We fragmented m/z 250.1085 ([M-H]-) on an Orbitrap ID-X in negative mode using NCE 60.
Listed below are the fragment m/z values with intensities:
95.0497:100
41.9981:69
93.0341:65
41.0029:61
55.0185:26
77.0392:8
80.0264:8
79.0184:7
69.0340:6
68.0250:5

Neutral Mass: 251.1158
Precursor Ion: C13H16NO4-
Fragments: 95.0497 C6H7O-, 93.0341 C6H5O-, 55.0185 C3H3O-, 41.9981 CNO-, 41.0029 C2HO-
Diagnostic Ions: 41.9981 = cyanate
Formula: C13H17NO4
Rdbe: 6
Groups: carboxylic acid, amide, pyrrolidine, furan
Smiles: Cc1cc(C)c(C(=O)N2CCC(C)(C(=O)O)C2)o1
